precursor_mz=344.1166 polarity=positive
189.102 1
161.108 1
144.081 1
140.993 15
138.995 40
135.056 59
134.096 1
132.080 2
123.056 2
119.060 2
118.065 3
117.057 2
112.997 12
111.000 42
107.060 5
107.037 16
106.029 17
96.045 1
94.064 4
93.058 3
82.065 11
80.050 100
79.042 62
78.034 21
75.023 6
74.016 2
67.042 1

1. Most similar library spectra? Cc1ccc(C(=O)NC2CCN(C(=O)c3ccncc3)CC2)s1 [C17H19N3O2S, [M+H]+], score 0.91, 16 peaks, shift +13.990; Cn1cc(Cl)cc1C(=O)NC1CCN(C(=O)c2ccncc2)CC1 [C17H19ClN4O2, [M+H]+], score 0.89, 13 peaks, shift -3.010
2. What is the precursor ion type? [M+H]+
3. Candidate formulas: C18H18ClN3O2 (+1.7 ppm), C9H22N5O5PS (+4.1 ppm), C12H19F2NO8 (+4.2 ppm); 66 CHNOPSFCl formulas within 10 ppm
4. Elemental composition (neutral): C18H18ClN3O2
5. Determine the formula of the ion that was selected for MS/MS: C18H19ClN3O2+
6. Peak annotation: 138.995 C7H4ClO+, 135.056 C7H7N2O+, 111.000 C6H4Cl+, 106.029 C6H4NO+, 82.065 C5H8N+, 80.050 C5H6N+, 79.042 C5H5N+, 78.034 C5H4N+
7. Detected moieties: amide, benzene ring, pyridine, piperidine, aryl chloride
8. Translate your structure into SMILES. O=C(NC1CCN(C(=O)c2ccncc2)CC1)c1ccccc1Cl
9. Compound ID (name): 2-chloro-N-[1-(pyridine-4-carbonyl)piperidin-4-yl]benzamide
10. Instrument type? Bruker timsTOF Pro 2
11. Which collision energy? 60 eV
12. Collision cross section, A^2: 187.8
